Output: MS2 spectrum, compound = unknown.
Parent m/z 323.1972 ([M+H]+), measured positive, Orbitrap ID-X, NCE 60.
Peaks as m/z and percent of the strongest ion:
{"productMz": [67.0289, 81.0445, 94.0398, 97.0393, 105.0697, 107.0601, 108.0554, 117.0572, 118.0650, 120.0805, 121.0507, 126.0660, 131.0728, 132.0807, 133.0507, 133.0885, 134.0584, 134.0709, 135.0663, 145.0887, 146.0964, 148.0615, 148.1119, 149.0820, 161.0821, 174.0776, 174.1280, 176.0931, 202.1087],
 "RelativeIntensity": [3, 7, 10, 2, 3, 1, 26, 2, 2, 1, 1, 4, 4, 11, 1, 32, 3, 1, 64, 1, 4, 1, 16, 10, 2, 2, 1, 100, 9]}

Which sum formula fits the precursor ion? C18H23N6+
Give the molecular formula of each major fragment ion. 202.1087 C10H12N5+, 176.0931 C8H10N5+, 148.1119 C10H14N+, 135.0663 C6H7N4+, 133.0885 C9H11N+, 132.0807 C9H10N+, 131.0728 C9H9N+, 81.0445 C4H5N2+
Determine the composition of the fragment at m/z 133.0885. C9H11N+
What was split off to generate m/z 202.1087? C8H11N
Formula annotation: C18H22N6
Index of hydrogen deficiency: 11
Resolved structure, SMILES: Cc1cccc(N2CCN(c3nccn4c(C)nnc34)CC2)c1C
